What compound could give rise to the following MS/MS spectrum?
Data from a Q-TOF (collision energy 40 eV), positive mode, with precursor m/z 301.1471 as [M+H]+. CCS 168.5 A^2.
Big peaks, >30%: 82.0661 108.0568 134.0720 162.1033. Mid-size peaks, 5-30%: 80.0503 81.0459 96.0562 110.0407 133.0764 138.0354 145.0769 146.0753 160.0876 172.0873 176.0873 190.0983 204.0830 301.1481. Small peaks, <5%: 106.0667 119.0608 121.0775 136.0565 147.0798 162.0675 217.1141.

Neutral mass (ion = [M+H]+): 301.1471 - 1.0073 = 300.1398 Da.
We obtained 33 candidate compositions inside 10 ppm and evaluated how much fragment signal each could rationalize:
C16H17FN4O +3.9 ppm, 98%
C9H14F2N10 +9.1 ppm, 96%
C11H20N6O2S +9.9 ppm, 96%
Checked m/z 162.0675 again - fits C8H8N3O+ under C16H17FN4O, nothing fits under C9H14F2N10.
Fragments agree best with C16H17FN4O, which has 10 rings plus double bonds and a +3.9 ppm error.
Explaining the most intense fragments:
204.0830 C12H11FNO+, loss of C4H7N3
190.0983 C10H12N3O+, loss of C6H6FN
176.0873 C11H11FN+, loss of C5H7N3O
172.0873 C10H10N3+, loss of C6H8FNO
138.0354 C7H5FNO+, loss of C9H13N3
110.0407 C6H5FN+, loss of C10H13N3O
82.0661 C5H8N+, loss of C11H10FN3O
Parts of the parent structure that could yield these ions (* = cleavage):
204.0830 *CCC(CC*)C(=O)Nc1ccccc1F
190.0983 *C(=O)C1CCN(c2cnccn2)CC1
138.0354 *C(=O)Nc1ccccc1F
110.0407 *Nc1ccccc1F
Best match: O=C(Nc1ccccc1F)C1CCN(c2cnccn2)CC1 [C16H17FN4O]
